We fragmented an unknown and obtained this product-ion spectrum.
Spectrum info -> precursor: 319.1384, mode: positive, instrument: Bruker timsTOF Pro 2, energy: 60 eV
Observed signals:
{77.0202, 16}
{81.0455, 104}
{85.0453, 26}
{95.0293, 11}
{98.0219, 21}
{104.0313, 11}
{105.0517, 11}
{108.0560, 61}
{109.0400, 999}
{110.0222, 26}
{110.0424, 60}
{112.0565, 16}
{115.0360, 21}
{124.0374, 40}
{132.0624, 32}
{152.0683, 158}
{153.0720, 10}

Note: [M+H]+ assumed; M = 319.1384 - 1.0073 = 318.1311 Da.
Taking C13H17F3N4O2 from the 44 candidates at 10 ppm (+2.4 ppm error, RDBE 6).
Key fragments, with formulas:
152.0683 C6H9F3N+, loss of C7H9N3O2
132.0624 C6H8F2N+, loss of C7H10FN3O2
124.0374 C4H5F3N+, loss of C9H13N3O2
109.0400 C5H5N2O+, loss of C8H13F3N2O
108.0560 C5H6N3+, loss of C8H12F3NO2
Here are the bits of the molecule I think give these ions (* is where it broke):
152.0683 *C1CCC(C(F)(F)F)N(*)C1
109.0400 *C(=O)c1cn(C)cn1
Our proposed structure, CC(=O)N1CC(NC(=O)c2cn(C)cn2)CCC1C(F)(F)F, matches the formula C13H17F3N4O2.
The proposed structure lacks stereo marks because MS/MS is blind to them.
